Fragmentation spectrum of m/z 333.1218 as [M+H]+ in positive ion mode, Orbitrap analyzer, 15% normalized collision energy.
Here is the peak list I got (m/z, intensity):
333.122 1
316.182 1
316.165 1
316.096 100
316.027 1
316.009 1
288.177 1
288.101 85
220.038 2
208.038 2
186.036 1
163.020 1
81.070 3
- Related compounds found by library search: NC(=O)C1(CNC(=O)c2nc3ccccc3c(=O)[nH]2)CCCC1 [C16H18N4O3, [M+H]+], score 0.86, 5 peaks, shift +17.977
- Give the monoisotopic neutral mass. 332.1148
- Formulas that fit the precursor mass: C15H16F4N2O2 (-0.8 ppm), C10H22F2N4O2S2 (-2.1 ppm), C18H15F3N2O (+2.6 ppm), C16H12N8O (+3.4 ppm), C16H20N4S2 (+4.8 ppm); 41 CHNOPSFCl formulas within 5 ppm
- What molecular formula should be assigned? C15H16F4N2O2
- Detected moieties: amide, benzene ring, aryl fluoride
- Structure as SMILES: NC(=O)C1(CNC(=O)C(F)(F)c2c(F)cccc2F)CCCC1
